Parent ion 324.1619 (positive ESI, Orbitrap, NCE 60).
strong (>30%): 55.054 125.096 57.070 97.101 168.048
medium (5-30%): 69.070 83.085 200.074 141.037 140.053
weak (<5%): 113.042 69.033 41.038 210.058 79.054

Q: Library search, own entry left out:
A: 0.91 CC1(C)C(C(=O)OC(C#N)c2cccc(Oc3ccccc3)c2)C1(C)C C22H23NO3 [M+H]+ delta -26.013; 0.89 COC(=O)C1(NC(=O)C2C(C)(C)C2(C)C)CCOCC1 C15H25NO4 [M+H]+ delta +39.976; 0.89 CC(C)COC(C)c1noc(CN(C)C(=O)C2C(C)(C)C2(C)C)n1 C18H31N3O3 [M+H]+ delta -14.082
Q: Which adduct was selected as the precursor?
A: [M+H]+
Q: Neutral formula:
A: C17H25NO3S
Q: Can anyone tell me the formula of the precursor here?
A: C17H26NO3S+
Q: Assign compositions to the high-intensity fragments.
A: 168.048 C8H10NOS+; 125.096 C8H13O+; 97.101 C7H13+; 57.070 C4H9+; 55.054 C4H7+
Q: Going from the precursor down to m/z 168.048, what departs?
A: C9H16O2
Q: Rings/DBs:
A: 6
Q: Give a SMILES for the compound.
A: c1(C(=O)OC)c(NC(=O)C2C(C)(C)C2(C)C)sc(C)c1CC
